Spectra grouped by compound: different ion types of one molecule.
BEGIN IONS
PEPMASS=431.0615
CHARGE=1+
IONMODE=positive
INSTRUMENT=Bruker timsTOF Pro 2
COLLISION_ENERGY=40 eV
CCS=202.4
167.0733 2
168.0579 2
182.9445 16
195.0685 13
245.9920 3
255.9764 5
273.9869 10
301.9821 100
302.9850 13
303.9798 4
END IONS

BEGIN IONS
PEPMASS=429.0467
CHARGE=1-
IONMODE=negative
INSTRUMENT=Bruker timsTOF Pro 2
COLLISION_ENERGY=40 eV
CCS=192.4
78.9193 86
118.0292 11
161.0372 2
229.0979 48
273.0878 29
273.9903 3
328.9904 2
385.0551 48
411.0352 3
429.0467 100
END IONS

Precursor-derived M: 430.0542 from 431.0615 as [M+H]+, 430.0540 from 429.0467 as [M-H]-.
Formula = C20H19BrN2O4
Fragments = from the [M+H]+ precursor, 301.9821 C14H9BrNO2+; 273.9869 C13H9BrNO+; 255.9764 C13H7BrN+; 195.0685 C13H9NO+; 182.9445 C7H4BrO+
Smiles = O=C(Nc1cccc(C(=O)N2CCC(C(=O)O)CC2)c1)c1cccc(Br)c1
